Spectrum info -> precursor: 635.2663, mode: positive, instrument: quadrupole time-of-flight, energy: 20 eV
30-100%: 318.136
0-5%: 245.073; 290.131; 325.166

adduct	[2M+H]+
formula	C15H16FN5O2
precursor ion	C30H33F2N10O4+
